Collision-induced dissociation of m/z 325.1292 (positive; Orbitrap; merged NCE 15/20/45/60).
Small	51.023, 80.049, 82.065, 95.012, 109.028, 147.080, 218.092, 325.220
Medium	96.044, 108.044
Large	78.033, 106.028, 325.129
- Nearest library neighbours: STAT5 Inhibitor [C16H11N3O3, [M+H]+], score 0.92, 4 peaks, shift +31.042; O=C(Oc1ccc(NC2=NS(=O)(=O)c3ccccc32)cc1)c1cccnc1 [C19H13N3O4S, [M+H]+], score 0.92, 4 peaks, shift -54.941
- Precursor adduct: [M+H]+
- Neutral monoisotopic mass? 324.1222
- Deduce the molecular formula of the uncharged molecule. C17H16N4O3
- What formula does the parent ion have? C17H17N4O3+
- Formula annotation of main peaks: 108.044 C6H6NO+, 106.028 C6H4NO+, 96.044 C5H6NO+, 78.033 C5H4N+
- How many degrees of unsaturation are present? 12
- Anyone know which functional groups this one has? amide, pyridine, piperidine, furan
- SMILES: O=C(c1cccnc1)N1CCC(c2nnc(-c3ccco3)o2)CC1
